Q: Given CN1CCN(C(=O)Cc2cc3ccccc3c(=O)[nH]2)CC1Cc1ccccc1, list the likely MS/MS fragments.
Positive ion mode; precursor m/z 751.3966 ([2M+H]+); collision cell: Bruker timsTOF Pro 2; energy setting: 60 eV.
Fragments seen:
strong (>30%): 191.1546 [C12H19N2+] 376.2031 [C23H26N3O2+] 186.0556 [C11H8NO2+]
medium (5-30%): 243.1134 [C14H15N2O2+] 158.0606 [C10H8NO+] 229.0993 358.1919 [C23H24N3O+]
weak (<5%): 345.1605 [C22H21N2O2+] 333.1609 [C21H21N2O2+] 284.1412 [C16H18N3O2+] 134.0962 [C9H12N+]
Ion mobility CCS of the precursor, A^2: 261.6
